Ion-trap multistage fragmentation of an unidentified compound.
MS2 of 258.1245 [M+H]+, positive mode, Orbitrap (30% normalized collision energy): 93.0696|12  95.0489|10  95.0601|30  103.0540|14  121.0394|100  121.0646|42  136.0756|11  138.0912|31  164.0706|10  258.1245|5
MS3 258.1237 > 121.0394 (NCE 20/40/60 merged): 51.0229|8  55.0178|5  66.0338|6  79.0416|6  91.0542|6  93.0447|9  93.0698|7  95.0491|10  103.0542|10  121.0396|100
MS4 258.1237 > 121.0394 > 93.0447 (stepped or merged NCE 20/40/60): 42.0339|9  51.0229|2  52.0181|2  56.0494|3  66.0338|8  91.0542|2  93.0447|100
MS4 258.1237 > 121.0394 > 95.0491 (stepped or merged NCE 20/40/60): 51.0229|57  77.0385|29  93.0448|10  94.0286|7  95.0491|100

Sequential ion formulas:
C14H16N3O2+ -(C8H11NO)-> C6H5N2O+ -(CO)-> C5H5N2+
{"formula": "C14H15N3O2", "smiles": "O=C(Nc1ccncc1)N1CCCC1c1ccco1"}
